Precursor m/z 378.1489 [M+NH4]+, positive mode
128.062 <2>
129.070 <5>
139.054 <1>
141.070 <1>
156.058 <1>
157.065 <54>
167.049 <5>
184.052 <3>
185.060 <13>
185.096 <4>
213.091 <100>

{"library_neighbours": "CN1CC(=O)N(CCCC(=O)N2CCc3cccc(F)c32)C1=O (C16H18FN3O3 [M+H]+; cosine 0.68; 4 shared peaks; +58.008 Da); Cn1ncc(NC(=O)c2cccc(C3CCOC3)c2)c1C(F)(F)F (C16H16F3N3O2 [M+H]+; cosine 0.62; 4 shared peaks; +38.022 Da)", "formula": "C18H20N2O4S", "precursor_ion": "C18H24N3O4S+", "fragments": "213.091 C14H13O2+; 185.060 C12H9O2+; 157.065 C11H9O+", "rdbe": "10", "smiles": "CCOc1ccc(Oc2ccc(S(=O)(=O)NC(C)CC#N)cc2)cc1", "instrument": "Bruker timsTOF Pro 2", "collision_energy": "40 eV", "ccs": "201.9"}
